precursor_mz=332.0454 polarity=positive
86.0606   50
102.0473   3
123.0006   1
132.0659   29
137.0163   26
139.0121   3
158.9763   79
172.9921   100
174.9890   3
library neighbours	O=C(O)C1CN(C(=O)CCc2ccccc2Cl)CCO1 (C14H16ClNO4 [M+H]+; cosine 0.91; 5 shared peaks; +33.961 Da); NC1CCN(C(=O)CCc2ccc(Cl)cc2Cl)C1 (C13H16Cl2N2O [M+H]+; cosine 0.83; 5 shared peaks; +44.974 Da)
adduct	[M+H]+
formula	C14H15Cl2NO4
fragments	172.9921 C8H7Cl2+; 158.9763 C7H5Cl2+; 137.0163 C8H6Cl+; 132.0659 C5H10NO3+; 86.0606 C4H8NO+
smiles	O=C(O)C1CN(C(=O)CCc2ccc(Cl)cc2Cl)CCO1
instrument	Bruker timsTOF Pro 2
collision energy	40 eV
ccs	163.5
